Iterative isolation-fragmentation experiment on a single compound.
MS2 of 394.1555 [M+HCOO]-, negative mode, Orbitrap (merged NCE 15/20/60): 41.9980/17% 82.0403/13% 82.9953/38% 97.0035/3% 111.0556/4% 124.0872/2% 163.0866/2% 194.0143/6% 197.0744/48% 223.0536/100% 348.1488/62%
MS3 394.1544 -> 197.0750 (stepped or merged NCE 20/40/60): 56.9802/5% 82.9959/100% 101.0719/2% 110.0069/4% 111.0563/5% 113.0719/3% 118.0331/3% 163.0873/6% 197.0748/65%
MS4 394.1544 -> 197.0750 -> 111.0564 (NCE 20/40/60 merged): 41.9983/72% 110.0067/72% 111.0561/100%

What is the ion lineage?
C17H24N5O4S- -(C8H11N3O3)-> C9H13N2OS- -(C4H6S)-> C5H7N2O-
FORMULA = C16H23N5O2S
SMILES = CCCn1nccc1NC(=O)NC(CC)C(=O)NCc1cccs1
